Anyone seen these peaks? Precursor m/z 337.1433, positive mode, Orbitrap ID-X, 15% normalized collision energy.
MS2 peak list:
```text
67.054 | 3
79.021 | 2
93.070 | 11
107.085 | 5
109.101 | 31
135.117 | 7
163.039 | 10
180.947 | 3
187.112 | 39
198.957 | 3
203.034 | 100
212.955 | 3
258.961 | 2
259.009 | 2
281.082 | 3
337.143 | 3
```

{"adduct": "[M+H-H2O]+", "neutral_mass": "354.1467", "formula": "C21H22O5", "fragments": "203.034 C11H7O4+; 109.101 C8H13+; 93.070 C7H9+", "class": "Lipids and lipid-like molecules > Prenol lipids > Terpene lactones", "np_class": "Shikimates and Phenylpropanoids; Coumarins; Furocoumarins", "smiles": "CC(C)=CC(O)CC(C)=CCOc1c2ccoc2cc2oc(=O)ccc12", "name": "Notopterol", "reported_from": "Hansenia forbesii, Hansenia weberbaueriana"}
